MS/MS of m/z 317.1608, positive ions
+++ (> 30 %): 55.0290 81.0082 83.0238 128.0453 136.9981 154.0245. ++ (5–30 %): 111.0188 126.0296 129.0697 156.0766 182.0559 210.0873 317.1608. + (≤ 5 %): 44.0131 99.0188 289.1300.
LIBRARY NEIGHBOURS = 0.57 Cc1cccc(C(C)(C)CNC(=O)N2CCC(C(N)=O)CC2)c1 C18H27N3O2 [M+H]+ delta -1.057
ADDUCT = [M+H]+
CANDIDATE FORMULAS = C16H20N4O3 (-0.1 ppm), C11H23F3N4OS (-3.0 ppm), C10H21N8O2P (+3.2 ppm), C11H20F4N4O2 (+4.1 ppm); 19 CHNOPSFCl formulas within 5 ppm
FORMULA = C16H20N4O3
SMILES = CCOc1ncc(NC(=O)Nc2ccccc2C)c(OCC)n1
INSTRUMENT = Orbitrap ID-X, MSn scans merged into one pseudo-MS2
COLLISION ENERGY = NCE 20/30/40/60 merged
